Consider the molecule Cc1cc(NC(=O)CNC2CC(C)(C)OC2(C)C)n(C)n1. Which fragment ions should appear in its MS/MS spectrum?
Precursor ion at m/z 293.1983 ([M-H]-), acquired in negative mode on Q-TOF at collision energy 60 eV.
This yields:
95.049 : 100% (C6H7O-), 108.057 : 22% (C5H6N3-), 110.073 : 52% (C5H8N3-)
